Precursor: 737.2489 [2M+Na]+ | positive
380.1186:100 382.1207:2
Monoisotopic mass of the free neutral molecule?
357.1289
MolecularFormula:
C19H17F2N3O2
Instrument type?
Bruker timsTOF Pro 2
CE:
60 eV
Collision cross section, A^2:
263.3
